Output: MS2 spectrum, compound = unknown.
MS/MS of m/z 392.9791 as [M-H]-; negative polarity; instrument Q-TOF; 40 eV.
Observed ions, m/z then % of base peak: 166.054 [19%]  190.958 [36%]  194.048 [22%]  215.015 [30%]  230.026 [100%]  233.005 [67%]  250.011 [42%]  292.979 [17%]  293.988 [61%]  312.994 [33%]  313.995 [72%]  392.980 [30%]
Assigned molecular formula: C13H12ClFN2O5S2. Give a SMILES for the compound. c1(S(=O)(=O)Nc2ccc(S(N)(=O)=O)cc2F)ccc(OC)c(Cl)c1.
